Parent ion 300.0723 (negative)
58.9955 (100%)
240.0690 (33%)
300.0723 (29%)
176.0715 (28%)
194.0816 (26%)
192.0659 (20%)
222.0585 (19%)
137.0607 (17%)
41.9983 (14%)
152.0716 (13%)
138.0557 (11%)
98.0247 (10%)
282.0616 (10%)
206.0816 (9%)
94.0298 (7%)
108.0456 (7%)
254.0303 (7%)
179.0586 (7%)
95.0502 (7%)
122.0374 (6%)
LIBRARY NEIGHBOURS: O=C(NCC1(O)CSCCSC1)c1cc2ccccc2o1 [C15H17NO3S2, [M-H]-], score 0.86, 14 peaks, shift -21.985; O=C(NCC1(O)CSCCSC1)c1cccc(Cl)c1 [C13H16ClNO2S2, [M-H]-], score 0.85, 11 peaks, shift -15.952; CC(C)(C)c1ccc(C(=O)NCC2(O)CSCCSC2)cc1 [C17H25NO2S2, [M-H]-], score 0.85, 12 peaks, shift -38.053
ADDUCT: [M-H]-
NEUTRAL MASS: 301.0806
FORMULA: C13H19NO3S2
FRAGMENTS: 240.0690 C11H14NO3S-, 222.0585 C11H12NO2S-, 194.0816 C10H12NO3-, 192.0659 C10H10NO3-, 176.0715 C10H10NO2-, 137.0607 C8H9O2-, 58.9955 C2H3S-, 41.9983 CNO-
SMILES: Cc1cc(C(=O)NCC2(O)CSCCSC2)c(C)o1
INSTRUMENT: Orbitrap ID-X, MSn scans merged into one pseudo-MS2
COLLISION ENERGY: merged NCE 20/30/40/60
